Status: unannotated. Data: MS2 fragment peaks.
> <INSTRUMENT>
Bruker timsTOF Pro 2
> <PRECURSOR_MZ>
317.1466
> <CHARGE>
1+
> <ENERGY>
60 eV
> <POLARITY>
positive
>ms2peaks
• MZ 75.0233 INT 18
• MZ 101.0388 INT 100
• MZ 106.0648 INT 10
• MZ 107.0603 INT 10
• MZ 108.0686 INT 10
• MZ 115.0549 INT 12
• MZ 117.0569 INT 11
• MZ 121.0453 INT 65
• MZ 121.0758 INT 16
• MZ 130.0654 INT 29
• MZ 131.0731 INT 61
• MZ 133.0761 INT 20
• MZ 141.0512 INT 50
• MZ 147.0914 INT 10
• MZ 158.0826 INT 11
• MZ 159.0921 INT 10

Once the [M+H]+ adduct is accounted for, M = 317.1466 - 1.0073 = 316.1393 Da.
formula_candidates=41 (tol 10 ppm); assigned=C18H18F2N2O; error=+1.9 ppm; rdbe=10
Annotated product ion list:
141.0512 C8H7F2+, loss of C10H12N2O
133.0761 C8H9N2+, loss of C10H10F2O
131.0731 C9H9N+, loss of C9H10F2NO
130.0654 C9H8N+, loss of C9H11F2NO
121.0453 C8H6F+, loss of C10H13FN2O
101.0388 C8H5+, loss of C10H14F2N2O
75.0233 C6H3+, loss of C12H16F2N2O
Fragment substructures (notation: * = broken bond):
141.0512 *C(C)c1ccc(F)cc1F
Spectrum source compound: C1CCC(=O)Nc2ccc(NC(C)c3ccc(F)cc3F)cc21, C18H18F2N2O.
